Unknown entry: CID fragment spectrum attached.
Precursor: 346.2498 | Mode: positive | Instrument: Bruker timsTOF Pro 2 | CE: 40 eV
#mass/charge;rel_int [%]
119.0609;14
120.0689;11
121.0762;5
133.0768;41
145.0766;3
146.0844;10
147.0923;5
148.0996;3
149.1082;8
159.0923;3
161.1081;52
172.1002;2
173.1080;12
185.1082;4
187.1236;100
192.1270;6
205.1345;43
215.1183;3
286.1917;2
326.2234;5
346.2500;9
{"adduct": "[M+H]+", "neutral_mass": "345.2416", "fragments": "205.1345 C12H17N2O+; 187.1236 C12H15N2+; 161.1081 C10H13N2+; 133.0768 C8H9N2+; 119.0609 C7H7N2+", "formula": "C20H31N3O2", "rdbe": "7", "smiles": "O=C(CNc1ccccc1N1CCC(O)CC1)NCC1CCCCC1"}
